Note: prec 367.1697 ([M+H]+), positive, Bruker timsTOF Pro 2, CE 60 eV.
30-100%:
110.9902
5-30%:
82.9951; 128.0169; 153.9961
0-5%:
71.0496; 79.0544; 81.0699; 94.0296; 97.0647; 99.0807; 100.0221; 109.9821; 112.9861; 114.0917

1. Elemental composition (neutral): C18H26N2O4S
2. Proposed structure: C1CCOC1C(C)NC(=O)c1ccc(C(=O)NC(C)C2CCCO2)s1
3. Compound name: N2,N5-bis[1-(oxolan-2-yl)ethyl]thiophene-2,5-dicarboxamide
